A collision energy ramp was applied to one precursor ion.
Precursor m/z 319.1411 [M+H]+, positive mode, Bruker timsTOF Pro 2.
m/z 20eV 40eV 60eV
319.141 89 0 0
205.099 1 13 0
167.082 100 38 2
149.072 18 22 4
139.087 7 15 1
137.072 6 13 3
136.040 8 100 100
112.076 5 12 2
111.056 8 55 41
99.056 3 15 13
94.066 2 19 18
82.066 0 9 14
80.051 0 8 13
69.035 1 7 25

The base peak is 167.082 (C8H11N2O2+) when the collision energy is low and 136.040 (C7H6NO2+) when it is high.
Question: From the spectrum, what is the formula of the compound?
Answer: C15H18N4O4
Question: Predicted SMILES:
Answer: Cn1cc(OC2COCC2NC(=O)c2cc(C3CC3)on2)cn1
